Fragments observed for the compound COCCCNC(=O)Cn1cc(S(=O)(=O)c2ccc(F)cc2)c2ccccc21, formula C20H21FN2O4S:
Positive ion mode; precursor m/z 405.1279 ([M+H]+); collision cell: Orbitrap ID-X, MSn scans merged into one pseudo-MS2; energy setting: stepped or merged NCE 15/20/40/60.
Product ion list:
M/Z: 77.0385,95.0492,103.0541,109.0446,130.0649,131.0727,157.0521,185.0708,186.0786,213.1024,214.1101,224.0870,246.1362,288.0489,309.0057,327.0160,373.1011,405.1289
height: 5,3,4,4,100,5,5,3,7,3,41,3,35,5,5,15,61,11
ann: C6H5+,-,-,C7H6F+,C9H8N+,C9H9N+,-,C11H9N2O+,-,C13H13N2O+,-,-,C14H18N2O2+,C15H11FNO2S+,-,-,C19H18FN2O3S+,C20H22FN2O4S+
